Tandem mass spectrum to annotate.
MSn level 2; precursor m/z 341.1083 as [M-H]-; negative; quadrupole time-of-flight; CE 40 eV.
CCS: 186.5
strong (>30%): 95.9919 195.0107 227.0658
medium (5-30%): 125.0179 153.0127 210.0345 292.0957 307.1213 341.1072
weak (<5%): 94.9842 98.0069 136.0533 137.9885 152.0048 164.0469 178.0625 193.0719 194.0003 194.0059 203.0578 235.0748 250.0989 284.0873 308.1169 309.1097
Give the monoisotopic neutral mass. 342.1150. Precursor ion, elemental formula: C17H17N4O2S-. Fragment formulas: 284.0873 C15H14N3OS-, 136.0533 C6H6N3O-, 98.0069 C4H4NS-, 95.9919 C4H2NS-. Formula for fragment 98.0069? C4H4NS-. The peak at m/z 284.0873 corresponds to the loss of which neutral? C2H3NO. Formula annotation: C17H18N4O2S. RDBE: 11. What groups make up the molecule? aniline nitrogen; benzene ring; thiazole; pyrimidine. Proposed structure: Cc1cccc(Cc2nc(-c3c(N)n(C)c(=O)n(C)c3=O)cs2)c1.
